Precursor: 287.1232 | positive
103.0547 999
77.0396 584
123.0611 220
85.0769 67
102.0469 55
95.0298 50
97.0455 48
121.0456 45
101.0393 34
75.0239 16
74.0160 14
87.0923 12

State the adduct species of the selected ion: [M+H]+. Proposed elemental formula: C13H19FN2O2S. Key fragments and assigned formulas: 123.0611 C8H8F+, 103.0547 C8H7+, 102.0469 C8H6+, 95.0298 C6H4F+, 85.0769 C4H9N2+. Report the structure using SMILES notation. c1cc(F)ccc1C(C)N1CCN(S(C)(=O)=O)CC1. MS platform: Bruker timsTOF Pro 2. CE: 60 eV. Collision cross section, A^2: 160.8.
